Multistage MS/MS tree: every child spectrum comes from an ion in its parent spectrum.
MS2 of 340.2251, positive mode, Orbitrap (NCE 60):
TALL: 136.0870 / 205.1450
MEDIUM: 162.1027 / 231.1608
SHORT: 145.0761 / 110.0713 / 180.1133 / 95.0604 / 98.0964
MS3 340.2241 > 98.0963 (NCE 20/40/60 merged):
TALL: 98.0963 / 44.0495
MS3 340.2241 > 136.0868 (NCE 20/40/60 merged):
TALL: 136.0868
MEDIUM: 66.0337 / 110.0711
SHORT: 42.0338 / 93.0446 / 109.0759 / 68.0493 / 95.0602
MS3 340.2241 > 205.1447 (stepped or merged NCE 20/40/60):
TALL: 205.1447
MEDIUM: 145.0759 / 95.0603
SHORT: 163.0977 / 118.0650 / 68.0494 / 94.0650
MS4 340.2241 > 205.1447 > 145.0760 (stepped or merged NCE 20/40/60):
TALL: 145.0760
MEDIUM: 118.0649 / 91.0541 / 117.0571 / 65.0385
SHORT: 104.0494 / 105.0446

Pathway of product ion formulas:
C18H26N7+ -(C11H16N4)-> C7H10N3+
C18H26N7+ -(C7H9N3)-> C11H17N4+ -(C2H8N2)-> C9H9N2+
ADDUCT: [M+H]+
FORMULA: C18H25N7
SMILES: Cc1ccc(N2CCN(c3nc(C)cc(N4CCCC4)n3)CC2)nn1
